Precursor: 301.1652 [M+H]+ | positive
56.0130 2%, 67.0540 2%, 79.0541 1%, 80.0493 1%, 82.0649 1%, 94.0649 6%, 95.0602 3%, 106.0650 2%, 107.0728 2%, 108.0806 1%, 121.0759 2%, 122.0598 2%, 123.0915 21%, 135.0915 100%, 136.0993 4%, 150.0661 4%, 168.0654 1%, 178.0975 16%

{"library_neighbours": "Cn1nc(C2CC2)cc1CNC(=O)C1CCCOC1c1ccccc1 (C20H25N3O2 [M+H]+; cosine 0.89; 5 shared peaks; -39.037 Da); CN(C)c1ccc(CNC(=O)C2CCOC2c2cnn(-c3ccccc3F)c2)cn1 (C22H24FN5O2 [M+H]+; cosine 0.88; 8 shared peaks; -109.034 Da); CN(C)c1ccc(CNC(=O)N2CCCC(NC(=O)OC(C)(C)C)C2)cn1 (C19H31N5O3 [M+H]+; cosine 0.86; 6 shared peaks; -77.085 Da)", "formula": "C16H20N4O2", "smiles": "Cn1nc2c(c1CNC(=O)c1noc3c1CCCC3)CCC2", "instrument": "Orbitrap ID-X", "collision_energy": "NCE 60%"}
